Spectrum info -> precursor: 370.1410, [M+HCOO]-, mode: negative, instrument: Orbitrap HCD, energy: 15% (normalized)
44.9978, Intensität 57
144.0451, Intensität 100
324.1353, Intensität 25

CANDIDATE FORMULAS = C9H21FN7O3P (+0.1 ppm), C18H19N3O3 (+0.5 ppm), C12H20N7O2P (+3.7 ppm); 19 CHNOPSFCl formulas within 5 ppm
FORMULA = C18H19N3O3
PRECURSOR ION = C19H20N3O5-
FRAGMENTS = 324.1353 C18H18N3O3-; 144.0451 C9H6NO-
SMILES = Cn1cccc1C(O)CCNC(=O)c1cc(-c2ccccc2)on1
